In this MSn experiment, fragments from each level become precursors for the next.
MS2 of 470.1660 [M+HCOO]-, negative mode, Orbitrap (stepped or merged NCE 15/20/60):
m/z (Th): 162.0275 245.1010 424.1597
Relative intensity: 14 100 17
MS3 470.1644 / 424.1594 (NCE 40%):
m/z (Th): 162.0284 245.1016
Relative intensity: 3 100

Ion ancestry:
C20H23F3N5O5-, minus CH2O2 gives C19H21F3N5O3-
Formula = C19H22F3N5O3
Smiles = n1cnc(C(F)(F)F)cc1NC1CCN(C(=O)Nc2ccc(OC)c(OC)c2)CC1
